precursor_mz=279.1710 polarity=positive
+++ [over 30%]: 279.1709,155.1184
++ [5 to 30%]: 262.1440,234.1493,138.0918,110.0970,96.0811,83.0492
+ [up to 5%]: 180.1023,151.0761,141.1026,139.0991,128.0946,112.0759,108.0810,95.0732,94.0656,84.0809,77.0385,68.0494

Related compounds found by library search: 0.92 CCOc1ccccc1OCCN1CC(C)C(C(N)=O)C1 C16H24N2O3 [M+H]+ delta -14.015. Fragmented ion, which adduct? [M+H]+. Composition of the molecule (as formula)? C15H22N2O3. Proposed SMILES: COc1ccccc1OCCN1CC(C)C(C(N)=O)C1. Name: (3S,4S)-1-[2-(2-methoxyphenoxy)ethyl]-4-methylpyrrolidine-3-carboxamide. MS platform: Bruker timsTOF Pro 2. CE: 20/40/60 eV combined. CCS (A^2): 161.8.
